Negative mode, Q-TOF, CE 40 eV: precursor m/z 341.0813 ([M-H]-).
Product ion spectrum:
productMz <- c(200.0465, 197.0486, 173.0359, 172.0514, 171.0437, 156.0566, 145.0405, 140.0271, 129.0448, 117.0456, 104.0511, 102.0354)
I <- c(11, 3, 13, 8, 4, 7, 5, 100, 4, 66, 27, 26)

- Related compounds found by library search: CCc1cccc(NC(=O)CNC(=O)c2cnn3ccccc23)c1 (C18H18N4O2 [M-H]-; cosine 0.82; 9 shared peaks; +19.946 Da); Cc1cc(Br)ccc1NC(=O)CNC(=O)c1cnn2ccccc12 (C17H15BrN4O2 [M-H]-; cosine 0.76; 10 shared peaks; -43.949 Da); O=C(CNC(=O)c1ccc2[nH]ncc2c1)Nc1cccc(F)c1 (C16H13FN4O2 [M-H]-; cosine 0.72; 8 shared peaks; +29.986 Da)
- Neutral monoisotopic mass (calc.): 342.0884
- Which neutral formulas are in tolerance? C17H15ClN4O2 (+0.7 ppm), C13H21F2O4PS (+5.7 ppm), C12H17F3N2O4S (+7.2 ppm), C10H18N2O11 (-7.3 ppm), C14H19ClN4O2S (-9.2 ppm); 105 CHNOPSFCl formulas within 10 ppm
- Neutral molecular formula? C17H15ClN4O2
- Fragment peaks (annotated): 200.0465 C10H6N3O2-, 173.0359 C9H5N2O2-, 172.0514 C9H6N3O-, 156.0566 C9H6N3-, 140.0271 C7H7ClN-, 117.0456 C7H5N2-, 104.0511 C7H6N-, 102.0354 C7H4N-
- What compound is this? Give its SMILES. Cc1ccc(NC(=O)CNC(=O)c2cnn3ccccc23)c(Cl)c1
